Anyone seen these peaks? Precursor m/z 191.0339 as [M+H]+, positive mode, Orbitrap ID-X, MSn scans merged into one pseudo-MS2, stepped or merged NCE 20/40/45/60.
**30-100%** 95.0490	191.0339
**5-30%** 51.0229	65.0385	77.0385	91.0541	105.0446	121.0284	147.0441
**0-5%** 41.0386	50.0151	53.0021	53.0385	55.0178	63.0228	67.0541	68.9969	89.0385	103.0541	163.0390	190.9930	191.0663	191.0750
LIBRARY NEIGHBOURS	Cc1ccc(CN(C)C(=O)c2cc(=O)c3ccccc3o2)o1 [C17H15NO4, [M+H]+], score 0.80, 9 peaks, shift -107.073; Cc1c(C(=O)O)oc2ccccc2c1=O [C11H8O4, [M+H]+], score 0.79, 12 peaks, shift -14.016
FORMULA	C10H6O4
FRAGMENTS	147.0441 C9H7O2+, 77.0385 C6H5+
DIAGNOSTIC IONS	77.0385 = phenyl
CLASS	Organoheterocyclic compounds > Benzopyrans > 1-benzopyrans
SMILES	O=C(O)c1cc(=O)c2ccccc2o1
NAME	chromocarb
